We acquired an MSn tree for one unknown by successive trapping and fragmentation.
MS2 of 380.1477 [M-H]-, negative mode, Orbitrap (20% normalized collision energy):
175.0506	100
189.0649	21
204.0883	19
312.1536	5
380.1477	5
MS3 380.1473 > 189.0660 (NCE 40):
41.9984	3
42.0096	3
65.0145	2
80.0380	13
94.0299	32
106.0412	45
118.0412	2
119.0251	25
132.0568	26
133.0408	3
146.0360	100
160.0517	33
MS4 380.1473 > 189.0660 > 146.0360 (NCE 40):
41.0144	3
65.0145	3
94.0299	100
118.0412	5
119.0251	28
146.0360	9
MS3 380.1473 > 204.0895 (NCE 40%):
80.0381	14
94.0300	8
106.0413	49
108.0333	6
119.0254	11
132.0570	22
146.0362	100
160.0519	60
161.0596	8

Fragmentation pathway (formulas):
C18H18N7O3- -(C9H8N2O2)-> C9H10N5O-
What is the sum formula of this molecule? C18H19N7O3
Assigned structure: COc1ccc(NC(=O)NCc2cccc(C(N)=O)c2)cc1-n1nnnc1C
